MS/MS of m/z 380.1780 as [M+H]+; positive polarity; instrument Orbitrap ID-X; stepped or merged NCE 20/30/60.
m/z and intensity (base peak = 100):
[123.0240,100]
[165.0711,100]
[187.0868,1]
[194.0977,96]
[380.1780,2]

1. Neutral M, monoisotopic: 379.1696
2. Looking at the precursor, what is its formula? C22H23FN3O2+
3. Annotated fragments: 194.0977 C11H13FNO+, 165.0711 C10H10FO+, 123.0240 C7H4FO+
4. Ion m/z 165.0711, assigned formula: C10H10FO+
5. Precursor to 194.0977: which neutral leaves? C11H10N2O
6. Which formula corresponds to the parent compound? C22H22FN3O2
7. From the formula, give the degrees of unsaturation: 13
8. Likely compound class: Carbonyl compounds
9. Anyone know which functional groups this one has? ketone, tertiary amine, benzene ring, imidazole, aryl fluoride
10. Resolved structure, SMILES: c1cc(F)ccc1C(=O)CCCN1CC=C(n2c(=O)[nH]c3ccccc32)CC1
11. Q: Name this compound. droperidol
